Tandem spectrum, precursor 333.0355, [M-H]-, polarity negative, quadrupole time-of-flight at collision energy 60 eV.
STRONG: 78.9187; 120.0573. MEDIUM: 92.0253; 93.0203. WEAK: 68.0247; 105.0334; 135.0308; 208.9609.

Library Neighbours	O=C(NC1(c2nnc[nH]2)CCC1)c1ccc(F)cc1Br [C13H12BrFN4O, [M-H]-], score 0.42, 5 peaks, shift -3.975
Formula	C14H15BrN4O
Rdbe	9
Groups	amide, benzene ring, aryl bromide
Smiles	Cc1ccc(C(=O)NC2(c3nnc[nH]3)CCC2)cc1Br
Name	3-bromo-4-methyl-N-[1-(4H-1,2,4-triazol-3-yl)cyclobutyl]benzamide
